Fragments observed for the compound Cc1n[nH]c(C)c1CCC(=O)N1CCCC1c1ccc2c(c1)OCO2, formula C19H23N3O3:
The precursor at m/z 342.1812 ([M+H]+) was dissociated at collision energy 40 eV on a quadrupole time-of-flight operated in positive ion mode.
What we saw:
Mass, I(rel), Annotation
97.0769, 6, C5H9N2+
109.0767, 100, C6H9N2+
115.0549, 5, C9H7+
117.0708, 48, C9H9+
145.0659, 17, C10H9O+
151.0876, 52, C8H11N2O+
175.0764, 23, C11H11O2+
192.1027, 4, C11H14NO2+
